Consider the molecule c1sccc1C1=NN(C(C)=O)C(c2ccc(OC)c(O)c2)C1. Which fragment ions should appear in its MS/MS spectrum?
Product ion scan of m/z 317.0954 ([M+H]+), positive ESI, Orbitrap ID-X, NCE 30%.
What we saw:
peak_mz	Intensity %	Annotation
150.0552	2	C8H8NO2+
151.0326	100	C7H7N2S+
152.0708	4	C8H10NO2+
243.0476	17	C14H11O2S+
258.0585	10	C14H12NO2S+
275.0852	28	C14H15N2O2S+
317.0957	2	C16H17N2O3S+
